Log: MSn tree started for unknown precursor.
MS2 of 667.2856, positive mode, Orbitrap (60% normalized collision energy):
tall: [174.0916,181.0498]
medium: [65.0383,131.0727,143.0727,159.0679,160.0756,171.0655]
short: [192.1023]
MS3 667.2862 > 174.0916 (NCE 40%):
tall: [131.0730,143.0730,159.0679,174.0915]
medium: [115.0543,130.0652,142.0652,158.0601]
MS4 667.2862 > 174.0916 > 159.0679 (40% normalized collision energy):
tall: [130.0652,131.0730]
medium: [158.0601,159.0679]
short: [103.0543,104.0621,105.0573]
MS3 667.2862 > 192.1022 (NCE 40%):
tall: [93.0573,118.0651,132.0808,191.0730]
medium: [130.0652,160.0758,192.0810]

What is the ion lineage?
C35H43N2O11+ -(C24H31NO10)-> C11H12NO+ -(CH3)-> C10H9NO+
C35H43N2O11+ -(C24H29NO9)-> C11H14NO2+
ADDUCT	[M+H]+
FORMULA	C35H42N2O11
NAME	syrosingopine
SMILES	CCOC(=O)Oc1c(OC)cc(C(=O)OC2CC3CN4CCc5c([nH]c6cc(OC)ccc56)C4CC3C(C(=O)OC)C2OC)cc1OC
